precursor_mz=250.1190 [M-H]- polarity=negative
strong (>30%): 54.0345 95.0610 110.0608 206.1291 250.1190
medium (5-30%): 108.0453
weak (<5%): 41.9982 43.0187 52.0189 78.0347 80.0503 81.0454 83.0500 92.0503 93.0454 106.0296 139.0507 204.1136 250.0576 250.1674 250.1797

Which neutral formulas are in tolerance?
C7H18ClN7O (+0.6 ppm), C12H17N3O3 (-2.8 ppm), C12H20ClF2N (+4.2 ppm); 4 CHNOPSFCl formulas within 5 ppm
Formula:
C12H17N3O3
Q: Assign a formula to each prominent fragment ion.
206.1291 C11H16N3O-; 110.0608 C6H8NO-; 108.0453 C6H6NO-; 95.0610 C5H7N2-; 81.0454 C4H5N2-; 80.0503 C5H6N-; 54.0345 C3H4N-
Structural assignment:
Cc1cc(C(=O)N2CCCCC2C(=O)O)n(C)n1
Instrument:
Orbitrap ID-X, MSn scans merged into one pseudo-MS2
Collision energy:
NCE 20/30/40/60 merged
